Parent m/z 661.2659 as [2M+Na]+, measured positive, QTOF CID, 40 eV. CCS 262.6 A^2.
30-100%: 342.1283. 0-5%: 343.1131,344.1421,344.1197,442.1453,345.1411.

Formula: C18H19F2NO2
